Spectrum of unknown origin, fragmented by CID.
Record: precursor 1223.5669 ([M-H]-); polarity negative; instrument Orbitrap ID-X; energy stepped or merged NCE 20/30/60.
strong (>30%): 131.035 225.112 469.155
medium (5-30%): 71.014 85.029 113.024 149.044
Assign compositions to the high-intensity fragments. 469.155 C18H29O14-; 149.044 C5H9O5-; 131.035 C5H7O4-; 113.024 C5H5O3-; 85.029 C4H5O2-; 71.014 C3H3O2-
Can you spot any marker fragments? 113.024 = hexuronic-acid or hexose ring fragment
What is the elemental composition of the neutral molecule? C57H92O28
Biosynthesis-based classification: Terpenoids / Triterpenoids / Oleanane triterpenoids
Which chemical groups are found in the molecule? ester; alcohol; glycoside
What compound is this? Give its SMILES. CC1OC(OC2C(OC(=O)C34CCC(C)(C)CC3C3=CCC5C6(C)CC(O)C(OC7OC(CO)C(O)C(O)C7O)C(C)(CO)C6C(O)CC5(C)C3(C)CC4O)OCC(O)C2O)C(O)C(O)C1OC1OCC(O)C(OC2OCC(O)(CO)C2O)C1O
Proposed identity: Butyroside B
It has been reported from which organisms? Diploknema butyracea
